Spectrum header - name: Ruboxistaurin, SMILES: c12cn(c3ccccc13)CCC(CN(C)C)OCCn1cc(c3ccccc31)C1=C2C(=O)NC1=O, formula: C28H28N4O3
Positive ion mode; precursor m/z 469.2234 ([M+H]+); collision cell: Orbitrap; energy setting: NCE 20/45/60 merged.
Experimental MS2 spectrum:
42.0337:4 / 58.0649:100 / 82.0648:6 / 83.0726:2 / 84.0805:29 / 98.0961:18 / 118.0648:4 / 289.0978:6 / 307.1230:2 / 469.2234:21
